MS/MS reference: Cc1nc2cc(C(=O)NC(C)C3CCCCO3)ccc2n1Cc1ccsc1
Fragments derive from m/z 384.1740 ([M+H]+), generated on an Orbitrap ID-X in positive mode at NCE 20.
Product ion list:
97.0102	37	C5H5S+
132.0804	2
139.0495	4
159.0549	7	C9H7N2O+
201.0518	3
229.0793	27	C13H13N2S+
255.0585	19	C14H11N2OS+
384.1741	100	C21H26N3O2S+
